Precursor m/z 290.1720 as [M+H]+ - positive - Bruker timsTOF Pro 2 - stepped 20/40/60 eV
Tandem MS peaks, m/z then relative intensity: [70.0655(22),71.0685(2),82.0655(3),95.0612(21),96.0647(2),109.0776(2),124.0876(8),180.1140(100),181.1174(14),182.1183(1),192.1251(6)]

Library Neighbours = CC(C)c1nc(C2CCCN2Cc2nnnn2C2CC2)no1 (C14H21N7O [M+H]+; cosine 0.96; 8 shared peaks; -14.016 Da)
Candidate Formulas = C13H19N7O (-1.3 ppm), C18H21F2N (+1.8 ppm), C8H19F4N7 (+3.2 ppm), C12H23N3O5 (+3.3 ppm), C15H28ClNS (+5.6 ppm); 14 CHNOPSFCl formulas within 10 ppm
Formula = C13H19N7O
Name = 1-cyclopropyl-5-{[2-(5-ethyl-1,2,4-oxadiazol-3-yl)pyrrolidin-1-yl]methyl}-1H-1,2,3,4-tetrazole
Smiles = CCc1nc(C2CCCN2Cc2nnnn2C2CC2)no1
